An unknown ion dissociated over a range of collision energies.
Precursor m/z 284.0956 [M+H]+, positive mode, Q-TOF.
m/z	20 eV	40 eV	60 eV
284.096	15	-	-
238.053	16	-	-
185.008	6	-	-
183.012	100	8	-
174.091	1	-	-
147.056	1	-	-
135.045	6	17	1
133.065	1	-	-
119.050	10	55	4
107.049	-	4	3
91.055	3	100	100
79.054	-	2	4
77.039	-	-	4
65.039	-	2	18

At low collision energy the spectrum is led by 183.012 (C8H7O3S+); at high energy, 91.055 (C7H7+) takes over.
fragments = 238.053 C11H12NO3S+; 183.012 C8H7O3S+; 119.050 C8H7O+; 91.055 C7H7+; 65.039 C5H5+
formula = C13H17NO4S
name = 1-(2,3-dihydro-1-benzofuran-7-sulfonyl)-3-ethoxyazetidine
smiles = O(CC)C1CN(S(=O)(=O)c2cccc3c2OCC3)C1
